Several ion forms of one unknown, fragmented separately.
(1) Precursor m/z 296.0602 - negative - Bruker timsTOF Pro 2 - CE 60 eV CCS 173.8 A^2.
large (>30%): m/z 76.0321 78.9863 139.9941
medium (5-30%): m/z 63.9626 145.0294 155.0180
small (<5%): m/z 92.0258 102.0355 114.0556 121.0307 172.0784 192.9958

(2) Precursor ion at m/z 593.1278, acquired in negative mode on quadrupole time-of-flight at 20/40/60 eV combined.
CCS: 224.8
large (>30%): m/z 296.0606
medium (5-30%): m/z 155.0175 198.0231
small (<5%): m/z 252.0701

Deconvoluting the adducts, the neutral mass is 297.0675 from 296.0602 as [M-H]-; 297.0675 from 593.1278 as [2M-H]-.
1. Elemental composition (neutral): C13H15NO5S
2. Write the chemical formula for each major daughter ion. from the [M-H]- precursor, 155.0180 C7H7O2S-, 139.9941 C6H4O2S-, 78.9863 CH3O2S-, 76.0321 C6H4-, 63.9626 O2S-
3. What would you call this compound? 1-{[(4-methanesulfonylphenyl)formamido]methyl}cyclopropane-1-carboxylic acid
4. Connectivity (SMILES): CS(=O)(=O)c1ccc(C(=O)NCC2(C(=O)O)CC2)cc1
